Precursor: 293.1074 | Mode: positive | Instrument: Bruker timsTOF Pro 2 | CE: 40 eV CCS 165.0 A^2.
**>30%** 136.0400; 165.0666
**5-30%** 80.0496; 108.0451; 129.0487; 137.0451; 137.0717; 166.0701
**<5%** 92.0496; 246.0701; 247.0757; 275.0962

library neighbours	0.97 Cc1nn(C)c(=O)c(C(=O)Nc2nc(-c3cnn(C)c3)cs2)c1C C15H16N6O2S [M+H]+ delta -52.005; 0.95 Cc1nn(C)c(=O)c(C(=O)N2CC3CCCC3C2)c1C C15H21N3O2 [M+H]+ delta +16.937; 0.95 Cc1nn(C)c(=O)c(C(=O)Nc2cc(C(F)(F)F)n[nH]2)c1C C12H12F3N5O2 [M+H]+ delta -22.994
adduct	[M+H]+
candidate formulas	C13H16N4O2S (+2.5 ppm), C18H13FN2O (-3.7 ppm), C14H17N2O3P (+8.4 ppm); 40 CHNOPSFCl formulas within 10 ppm
formula	C13H16N4O2S
precursor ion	C13H17N4O2S+
fragments	165.0666 C8H9N2O2+, 136.0400 C7H6NO2+, 108.0451 C6H6NO+
smiles	c1(C)nn(C)c(=O)c(C(=O)Nc2nc(C)c(C)s2)c1C
